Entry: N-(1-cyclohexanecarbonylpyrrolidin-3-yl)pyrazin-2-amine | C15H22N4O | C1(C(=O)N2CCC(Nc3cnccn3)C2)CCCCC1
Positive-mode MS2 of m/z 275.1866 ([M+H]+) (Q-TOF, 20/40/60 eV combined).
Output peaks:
|mz|Intensity (%)|
|:-:|:-:|
|70.0660|5|
|83.0864|35|
|96.0564|3|
|111.0811|2|
|120.0564|13|
|136.0874|3|
|148.0874|17|
|165.1139|66|
|257.1770|3|
|275.1873|100|
Collision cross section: 168.1
